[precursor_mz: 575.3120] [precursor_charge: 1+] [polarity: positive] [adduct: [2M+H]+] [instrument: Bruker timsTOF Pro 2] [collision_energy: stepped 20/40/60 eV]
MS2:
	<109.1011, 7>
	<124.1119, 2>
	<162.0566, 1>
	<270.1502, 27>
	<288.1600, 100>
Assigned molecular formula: C17H21NO3
Give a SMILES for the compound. O=C(Cc1cccc(C(=O)O)c1)NCC12CCC(CC1)C2
